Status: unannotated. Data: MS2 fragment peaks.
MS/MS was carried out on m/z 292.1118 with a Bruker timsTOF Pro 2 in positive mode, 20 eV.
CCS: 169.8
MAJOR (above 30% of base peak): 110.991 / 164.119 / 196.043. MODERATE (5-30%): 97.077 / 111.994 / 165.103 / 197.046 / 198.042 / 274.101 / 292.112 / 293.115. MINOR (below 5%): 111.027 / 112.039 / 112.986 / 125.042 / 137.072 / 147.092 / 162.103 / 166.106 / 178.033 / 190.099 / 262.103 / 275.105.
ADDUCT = [M+H]+
FORMULA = C14H17N3O2S
SMILES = Cc1c(C2OCCC2NC(=O)c2ccsc2)cnn1C
NAME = N-[(2R,3S)-2-(1,5-dimethyl-1H-pyrazol-4-yl)oxolan-3-yl]thiophene-3-carboxamide
